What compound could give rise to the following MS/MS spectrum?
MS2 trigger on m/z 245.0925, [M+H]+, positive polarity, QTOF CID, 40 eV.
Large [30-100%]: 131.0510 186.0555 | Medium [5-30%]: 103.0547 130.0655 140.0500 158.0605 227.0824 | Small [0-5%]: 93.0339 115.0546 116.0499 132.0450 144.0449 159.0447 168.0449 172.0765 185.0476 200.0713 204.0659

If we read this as [M+H]+, the neutral should be 245.0925 - 1.0073 = 244.0852 Da.
21 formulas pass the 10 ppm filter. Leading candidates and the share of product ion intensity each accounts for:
C5H14ClFN6O2 +0.6 ppm, 61%
C13H12N2O3 +1.8 ppm, 85%
C7H13N6O2P +6.0 ppm, 77%
C11H9FN6 -8.4 ppm, 28%
Assigned: C13H12N2O3; ppm error +1.8; rings + double bonds 9.
How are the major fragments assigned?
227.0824 C13H11N2O2+, loss of water (H2O)
200.0713 C12H10NO2+, loss of formamide (or NH3 + CO) (CH3NO)
186.0555 C11H8NO2+, loss of C2H5NO
185.0476 C11H7NO2+, loss of C2H6NO
158.0605 C10H8NO+, loss of C3H5NO2
140.0500 C10H6N+, loss of C3H7NO3
93.0339 C6H5O+, loss of C7H8N2O2
Structural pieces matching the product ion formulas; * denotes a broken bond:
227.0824 *c1cccc(Oc2ccnc(C(=O)NC)c2)c1
200.0713 *C(=O)c1cc(Oc2cccc(*)c2)ccn1
186.0555 *c1cc(Oc2cccc(O)c2)ccn1
185.0476 *c1cc(Oc2cccc(O)c2)ccn1
Solution: 4-(3-hydroxyphenoxy)-N-methylpyridine-2-carboxamide (C13H12N2O3), SMILES CNC(=O)c1cc(Oc2cccc(O)c2)ccn1.
